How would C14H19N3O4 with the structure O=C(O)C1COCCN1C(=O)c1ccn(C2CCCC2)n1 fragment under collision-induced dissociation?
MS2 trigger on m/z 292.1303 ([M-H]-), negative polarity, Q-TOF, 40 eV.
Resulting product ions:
- Major [above 30% of base peak]: 135.0930 [C8H11N2-]
- Moderate [5-30%]: 179.0823 [C9H11N2O2-] / 67.0311 [C3H3N2-]
- Minor [below 5%]: 133.0795
CCS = 174.3
